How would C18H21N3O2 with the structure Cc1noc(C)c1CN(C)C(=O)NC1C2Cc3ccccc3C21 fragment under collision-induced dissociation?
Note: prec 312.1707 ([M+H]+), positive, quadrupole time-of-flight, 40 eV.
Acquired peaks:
<pre>
68.0497=4% C4H6N+
107.0602=5% C6H7N2+
110.0602=22% C6H8NO+
128.0627=24% C10H8+
129.0704=100% C10H9+
155.0596=2% C10H7N2+
</pre>
Ion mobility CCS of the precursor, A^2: 163.4
